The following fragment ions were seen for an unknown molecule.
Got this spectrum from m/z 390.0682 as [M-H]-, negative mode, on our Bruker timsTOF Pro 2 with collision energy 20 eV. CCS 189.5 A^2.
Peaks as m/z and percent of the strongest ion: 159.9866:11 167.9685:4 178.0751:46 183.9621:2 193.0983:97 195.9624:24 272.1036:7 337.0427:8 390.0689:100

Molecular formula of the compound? C18H18ClN3O3S
Which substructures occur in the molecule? amide; methoxy; aniline nitrogen; benzene ring; thiophene; aryl chloride
Enter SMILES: COc1ccc(C(=O)N(C)C)cc1NCc1cnoc1-c1ccc(Cl)s1
